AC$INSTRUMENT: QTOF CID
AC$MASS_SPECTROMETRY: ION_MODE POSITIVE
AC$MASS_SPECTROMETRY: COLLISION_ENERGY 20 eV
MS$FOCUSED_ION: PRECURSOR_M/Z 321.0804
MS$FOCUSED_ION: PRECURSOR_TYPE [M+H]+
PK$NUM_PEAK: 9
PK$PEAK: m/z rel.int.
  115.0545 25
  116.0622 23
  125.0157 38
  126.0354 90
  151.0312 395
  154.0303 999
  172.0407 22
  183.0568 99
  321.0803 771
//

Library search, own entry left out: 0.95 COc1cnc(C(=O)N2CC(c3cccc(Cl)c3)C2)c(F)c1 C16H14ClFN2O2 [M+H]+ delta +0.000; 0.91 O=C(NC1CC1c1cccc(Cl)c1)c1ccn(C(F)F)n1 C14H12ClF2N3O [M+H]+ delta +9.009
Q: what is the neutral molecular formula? C16H14ClFN2O2
Major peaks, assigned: 183.0568 C8H8FN2O2+, 154.0303 C7H5FNO2+, 151.0312 C9H8Cl+, 126.0354 C6H5FNO+, 125.0157 C7H6Cl+
Compound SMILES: c1cc(Cl)ccc1C1CN(C(=O)c2ncc(OC)cc2F)C1
Exam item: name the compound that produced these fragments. 2-[3-(4-chlorophenyl)azetidine-1-carbonyl]-3-fluoro-5-methoxypyridine
